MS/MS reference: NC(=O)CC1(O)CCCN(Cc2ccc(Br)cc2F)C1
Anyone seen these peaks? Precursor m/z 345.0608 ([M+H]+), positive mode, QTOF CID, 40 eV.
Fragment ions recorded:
peak  m/z  интенсивность
1  96.0808  4.0
2  108.0367  2.4
3  123.0683  2.0
4  124.0759  2.3
5  140.0949  3.1
6  186.9559  100.0
7  282.0293  13.1
8  327.0504  3.7
